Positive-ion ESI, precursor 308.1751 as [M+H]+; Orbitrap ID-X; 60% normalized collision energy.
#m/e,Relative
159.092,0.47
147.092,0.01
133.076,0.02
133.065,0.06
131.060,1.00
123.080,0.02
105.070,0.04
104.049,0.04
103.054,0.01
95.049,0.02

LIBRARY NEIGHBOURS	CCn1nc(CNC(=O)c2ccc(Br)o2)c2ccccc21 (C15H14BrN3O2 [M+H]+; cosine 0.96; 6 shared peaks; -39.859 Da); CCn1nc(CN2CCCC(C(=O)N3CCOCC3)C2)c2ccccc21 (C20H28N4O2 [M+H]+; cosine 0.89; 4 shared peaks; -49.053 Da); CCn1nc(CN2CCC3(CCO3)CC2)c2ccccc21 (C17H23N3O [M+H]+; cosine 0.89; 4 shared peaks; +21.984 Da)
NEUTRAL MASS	307.1685
FORMULA	C19H21N3O
FRAGMENTS	159.092 C10H11N2+; 133.065 C9H9O+; 131.060 C8H7N2+; 105.070 C8H9+; 104.049 C7H6N+
SMILES	CCn1nc(CNC(=O)c2cc(C)cc(C)c2)c2ccccc21
